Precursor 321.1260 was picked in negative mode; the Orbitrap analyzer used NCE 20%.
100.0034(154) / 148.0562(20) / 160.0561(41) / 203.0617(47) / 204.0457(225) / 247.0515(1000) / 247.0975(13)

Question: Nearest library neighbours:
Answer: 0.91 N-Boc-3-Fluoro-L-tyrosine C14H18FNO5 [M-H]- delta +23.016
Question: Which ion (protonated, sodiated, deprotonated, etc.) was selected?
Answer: [M-H]-
Question: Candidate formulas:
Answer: C16H19FN2O4 (+1.2 ppm), C12H18N8OS (+2.6 ppm), C11H20ClFN6O2 (+3.9 ppm), C14H24FO5P (-3.9 ppm); 24 CHNOPSFCl formulas within 5 ppm
Question: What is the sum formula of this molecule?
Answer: C16H19FN2O4
Question: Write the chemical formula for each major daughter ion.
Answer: 160.0561 C10H7FN-; 100.0034 C3H2NO3-
Question: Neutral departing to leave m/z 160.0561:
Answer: C6H11NO4
Question: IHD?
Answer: 8
Question: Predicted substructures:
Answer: carboxylic acid; carbamate; benzene ring; indole; aryl fluoride
Question: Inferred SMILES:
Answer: CC(C)(C)OC(=O)NC(Cc1c[nH]c2ccc(F)cc12)C(=O)O
